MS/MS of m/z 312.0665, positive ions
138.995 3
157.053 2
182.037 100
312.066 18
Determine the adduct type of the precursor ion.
[M+H]+
Which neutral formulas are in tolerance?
C14H15Cl2N3O (0.0 ppm), C15H12F3NOS (+0.2 ppm), C9H12ClF2N5O3 (-1.4 ppm), C12H13F4NO2S (-3.5 ppm), C12H10F5NO3 (+3.7 ppm); 34 CHNOPSFCl formulas within 5 ppm
Determine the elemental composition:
C14H15Cl2N3O
Inferred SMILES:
Cc1nn(CCNC(=O)c2ccccc2Cl)c(C)c1Cl
Title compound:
2-chloro-N-[2-(4-chloro-3,5-dimethyl-1H-pyrazol-1-yl)ethyl]benzamide
MS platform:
Orbitrap ID-X
Collision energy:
NCE 20
